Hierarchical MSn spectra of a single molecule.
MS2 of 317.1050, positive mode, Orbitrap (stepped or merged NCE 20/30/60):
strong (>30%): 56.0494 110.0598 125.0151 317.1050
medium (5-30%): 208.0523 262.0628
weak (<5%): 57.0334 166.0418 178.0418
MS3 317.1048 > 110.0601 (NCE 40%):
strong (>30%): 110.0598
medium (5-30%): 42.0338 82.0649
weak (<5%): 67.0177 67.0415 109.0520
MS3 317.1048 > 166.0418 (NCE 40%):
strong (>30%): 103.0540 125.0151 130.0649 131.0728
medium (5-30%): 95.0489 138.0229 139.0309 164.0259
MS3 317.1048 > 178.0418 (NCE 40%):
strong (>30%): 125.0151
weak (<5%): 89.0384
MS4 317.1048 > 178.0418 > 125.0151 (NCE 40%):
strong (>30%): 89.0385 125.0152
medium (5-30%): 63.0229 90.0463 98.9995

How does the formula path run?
C17H18ClN2O2+ -(C11H10ClNO)-> C6H8NO+
C17H18ClN2O2+ -(C8H9NO2)-> C9H9ClN+
C17H18ClN2O2+ -(C7H9NO2)-> C10H9ClN+ -(C3H3N)-> C7H6Cl+
Question: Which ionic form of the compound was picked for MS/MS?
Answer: [M+H]+
Question: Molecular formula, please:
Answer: C17H17ClN2O2
Question: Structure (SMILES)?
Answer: Cc1cc(OC2CN(C(=O)Cc3ccc(Cl)cc3)C2)ccn1
